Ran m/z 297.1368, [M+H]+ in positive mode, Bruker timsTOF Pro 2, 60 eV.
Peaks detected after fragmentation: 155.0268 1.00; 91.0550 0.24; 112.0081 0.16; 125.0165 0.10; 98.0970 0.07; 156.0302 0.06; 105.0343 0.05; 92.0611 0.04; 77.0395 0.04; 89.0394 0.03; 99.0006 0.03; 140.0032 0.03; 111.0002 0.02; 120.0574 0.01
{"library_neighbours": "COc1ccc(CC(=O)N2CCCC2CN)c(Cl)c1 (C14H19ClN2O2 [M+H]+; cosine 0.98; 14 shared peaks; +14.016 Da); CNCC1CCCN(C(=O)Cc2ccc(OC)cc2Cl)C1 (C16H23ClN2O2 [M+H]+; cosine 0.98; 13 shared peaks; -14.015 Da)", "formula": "C15H21ClN2O2", "precursor_ion": "C15H22ClN2O2+", "fragments": "155.0268 C8H8ClO+, 125.0165 C7H6Cl+, 112.0081 C6H5Cl+, 105.0343 C7H5O+, 98.0970 C6H12N+, 91.0550 C7H7+, 89.0394 C7H5+, 77.0395 C6H5+", "smiles": "O=C(Cc1ccc(OC)cc1Cl)N1CCC(N)CC1C", "name": "1-(4-amino-2-methylpiperidin-1-yl)-2-(2-chloro-4-methoxyphenyl)ethan-1-one"}
